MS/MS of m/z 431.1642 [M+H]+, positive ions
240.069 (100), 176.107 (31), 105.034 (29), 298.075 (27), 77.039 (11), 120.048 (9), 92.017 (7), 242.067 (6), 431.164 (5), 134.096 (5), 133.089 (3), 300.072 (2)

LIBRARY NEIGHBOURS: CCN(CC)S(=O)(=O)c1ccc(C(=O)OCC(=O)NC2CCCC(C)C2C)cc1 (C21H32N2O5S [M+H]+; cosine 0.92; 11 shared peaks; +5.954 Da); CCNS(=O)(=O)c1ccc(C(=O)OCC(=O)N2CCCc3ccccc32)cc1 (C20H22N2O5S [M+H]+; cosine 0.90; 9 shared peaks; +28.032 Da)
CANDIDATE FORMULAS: C22H26N2O5S (+1.6 ppm), C21H31ClO5S (-2.7 ppm), C14H25ClF2N6O5 (+6.1 ppm), C31H20F2 (+8.4 ppm), C20H32ClN2O2PS (-9.6 ppm); 200 CHNOPSFCl formulas within 10 ppm
FORMULA: C22H26N2O5S
PRECURSOR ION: C22H27N2O5S+
FRAGMENTS: 298.075 C13H16NO5S+, 240.069 C11H14NO3S+, 176.107 C11H14NO+, 105.034 C7H5O+, 77.039 C6H5+
DIAGNOSTIC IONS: 105.034 = benzoyl; 77.039 = phenyl
GROUPS: ester, amide, sulfonamide, benzene ring
SMILES: CCN(CC)S(=O)(=O)c1ccc(C(=O)OCC(=O)N2CCCc3ccccc32)cc1
INSTRUMENT: Bruker timsTOF Pro 2
COLLISION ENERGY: 20/40/60 eV combined
CCS: 212.2
